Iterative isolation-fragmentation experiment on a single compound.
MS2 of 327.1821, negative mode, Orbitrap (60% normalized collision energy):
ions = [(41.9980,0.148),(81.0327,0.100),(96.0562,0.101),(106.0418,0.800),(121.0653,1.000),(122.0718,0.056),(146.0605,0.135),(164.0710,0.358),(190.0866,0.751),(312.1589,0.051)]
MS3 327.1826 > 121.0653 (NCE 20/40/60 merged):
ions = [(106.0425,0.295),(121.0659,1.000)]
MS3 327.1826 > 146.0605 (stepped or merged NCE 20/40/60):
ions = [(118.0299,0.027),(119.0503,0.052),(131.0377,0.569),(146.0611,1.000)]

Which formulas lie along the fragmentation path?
C18H23N4O2- -(C10H14N4O)-> C8H9O-
C18H23N4O2- -(C9H15N3O)-> C9H8NO-
adduct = [M-H]-
formula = C18H24N4O2
smiles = CCc1ccc(O)c(C(=O)NC2CCN(c3nccn3C)CC2)c1
